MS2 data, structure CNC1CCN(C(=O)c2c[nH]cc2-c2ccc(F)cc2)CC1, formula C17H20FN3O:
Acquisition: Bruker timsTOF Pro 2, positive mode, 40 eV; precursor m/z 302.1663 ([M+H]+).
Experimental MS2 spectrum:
- medium (5 to 30%): 84.0813 [C5H10N+] 115.1234 [C6H15N2+] 133.0453 160.0564 [C10H7FN+]
- strong (over 30%): 188.0514 [C11H7FNO+]
CCS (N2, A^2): 163.6
